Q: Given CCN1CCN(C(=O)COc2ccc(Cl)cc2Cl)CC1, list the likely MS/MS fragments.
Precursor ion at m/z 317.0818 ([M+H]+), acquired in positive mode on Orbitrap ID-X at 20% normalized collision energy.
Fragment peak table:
# low abundance
113.083 [C6H11NO+]; 113.107 [C6H13N2+]; 299.072 [C14H17Cl2N2O+]
# less abundant
71.073 [C4H9N+]; 115.123 [C6H15N2+]; 274.040 [C12H14Cl2NO2+]
# abundant
317.082 [C14H19Cl2N2O2+]
